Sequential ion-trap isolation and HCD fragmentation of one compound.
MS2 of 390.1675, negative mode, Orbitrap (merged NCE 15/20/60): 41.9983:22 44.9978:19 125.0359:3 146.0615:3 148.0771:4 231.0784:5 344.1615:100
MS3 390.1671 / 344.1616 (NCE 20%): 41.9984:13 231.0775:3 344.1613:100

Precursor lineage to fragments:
C19H24N3O6-, minus CH2O2 gives C18H22N3O4-
adduct	[M+HCOO]-
formula	C18H23N3O4
smiles	CCC1(CC)NC(=O)N(CC(=O)N2CCc3ccc(O)cc3C2)C1=O
